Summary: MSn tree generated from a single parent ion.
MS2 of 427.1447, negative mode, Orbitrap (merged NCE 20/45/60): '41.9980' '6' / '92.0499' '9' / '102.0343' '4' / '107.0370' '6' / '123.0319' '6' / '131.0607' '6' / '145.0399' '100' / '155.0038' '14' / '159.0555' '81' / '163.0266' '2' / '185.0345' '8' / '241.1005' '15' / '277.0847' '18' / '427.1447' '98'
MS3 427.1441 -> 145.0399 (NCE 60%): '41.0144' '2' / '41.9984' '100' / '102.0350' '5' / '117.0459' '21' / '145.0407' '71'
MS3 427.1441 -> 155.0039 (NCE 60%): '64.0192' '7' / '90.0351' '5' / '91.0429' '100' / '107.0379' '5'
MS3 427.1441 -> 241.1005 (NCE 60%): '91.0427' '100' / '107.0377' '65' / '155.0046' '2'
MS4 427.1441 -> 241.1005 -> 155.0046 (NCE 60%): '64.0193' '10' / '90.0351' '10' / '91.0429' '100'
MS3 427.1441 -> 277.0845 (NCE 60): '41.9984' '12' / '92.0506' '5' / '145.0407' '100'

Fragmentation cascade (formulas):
C21H23N4O4S- -(C10H6N2O2)-> C11H17N2O2S- -(C5H12N)-> C6H5NO2S-
C21H23N4O4S- -(C5H12NO2S)-> C16H11N3O2-
Ion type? [M-H]-. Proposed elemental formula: C21H24N4O4S. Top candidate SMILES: CCCCN(C)S(=O)(=O)c1ccc(NC(=O)Cn2cnc3ccccc3c2=O)cc1. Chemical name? N-{4-[butyl(methyl)sulfamoyl]phenyl}-2-(4-oxoquinazolin-3(4H)-yl)acetamide.
